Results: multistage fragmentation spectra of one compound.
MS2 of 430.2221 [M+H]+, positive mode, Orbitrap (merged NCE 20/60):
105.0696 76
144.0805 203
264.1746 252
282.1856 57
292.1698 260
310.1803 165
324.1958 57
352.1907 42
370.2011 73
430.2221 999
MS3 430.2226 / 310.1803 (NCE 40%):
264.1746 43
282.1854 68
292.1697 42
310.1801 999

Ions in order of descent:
C24H32NO6+, minus C4H8O4 gives C20H24NO2+
Which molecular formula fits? C24H31NO6. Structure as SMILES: C=C1CC23CC4C5C6(C)CC(OC(C)=O)CC57C2C(O)C1C(OC(C)=O)C3(O)C7N4C6. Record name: Guan-fu base A.
